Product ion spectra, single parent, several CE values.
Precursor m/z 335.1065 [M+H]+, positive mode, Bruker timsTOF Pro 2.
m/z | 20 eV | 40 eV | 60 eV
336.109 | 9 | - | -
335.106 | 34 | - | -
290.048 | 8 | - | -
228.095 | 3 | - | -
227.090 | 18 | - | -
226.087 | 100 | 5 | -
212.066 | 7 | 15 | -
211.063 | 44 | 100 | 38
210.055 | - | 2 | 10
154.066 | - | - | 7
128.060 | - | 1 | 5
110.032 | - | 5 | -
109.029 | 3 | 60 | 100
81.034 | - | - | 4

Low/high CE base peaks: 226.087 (C14H12NO2+) / 109.029 (C6H5O2+).
fragments: 226.087 C14H12NO2+; 211.063 C13H9NO2+; 210.055 C13H8NO2+; 109.029 C6H5O2+
formula: C16H18N2O4S
smiles: CCNS(=O)(=O)c1ccc2c(c1)N(C(=O)c1occc1C)CC2
